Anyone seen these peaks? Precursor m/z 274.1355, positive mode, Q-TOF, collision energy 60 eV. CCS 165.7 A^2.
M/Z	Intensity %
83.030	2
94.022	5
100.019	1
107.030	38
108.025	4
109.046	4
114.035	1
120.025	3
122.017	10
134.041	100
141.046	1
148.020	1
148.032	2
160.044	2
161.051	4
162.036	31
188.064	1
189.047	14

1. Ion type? [M+H]+
2. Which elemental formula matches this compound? C15H16FN3O
3. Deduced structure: O=C(NC1CCCC1)c1cc(F)ccc1-n1ccnc1
